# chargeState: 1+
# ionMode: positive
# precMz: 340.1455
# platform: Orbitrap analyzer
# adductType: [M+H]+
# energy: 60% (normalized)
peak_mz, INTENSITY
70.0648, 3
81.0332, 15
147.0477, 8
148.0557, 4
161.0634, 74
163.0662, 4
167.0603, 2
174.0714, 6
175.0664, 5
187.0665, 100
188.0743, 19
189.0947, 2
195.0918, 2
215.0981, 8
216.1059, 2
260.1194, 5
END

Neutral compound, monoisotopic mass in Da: 339.1383. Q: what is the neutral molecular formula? C19H18FN3O2. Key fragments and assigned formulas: 215.0981 C13H12FN2+; 188.0743 C11H9FN2+; 187.0665 C11H8FN2+; 147.0477 C9H6FN+; 81.0332 C5H5O+. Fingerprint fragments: 70.0648 = pyrrolinium (proline/pyrrolidine immonium). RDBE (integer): 12. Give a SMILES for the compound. O=C(NCc1ccco1)C1CCCN1c1ccnc2c(F)cccc12. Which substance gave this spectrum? 1-(8-fluoroquinolin-4-yl)-N-[(furan-2-yl)methyl]pyrrolidine-2-carboxamide.
